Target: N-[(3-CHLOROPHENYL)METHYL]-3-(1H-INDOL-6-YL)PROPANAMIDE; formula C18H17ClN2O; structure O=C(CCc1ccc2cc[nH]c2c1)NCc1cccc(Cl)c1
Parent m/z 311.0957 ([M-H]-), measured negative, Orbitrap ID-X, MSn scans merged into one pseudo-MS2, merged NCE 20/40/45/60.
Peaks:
311.0957 [1.00](C18H16ClN2O-)  182.0376 [0.29](C9H9ClNO-)  142.0653 [0.06](C10H8N-)  169.0763 [0.05](C11H9N2-)  119.0503 [0.03](C8H7O-)  146.0613 [0.02](C9H8NO-)
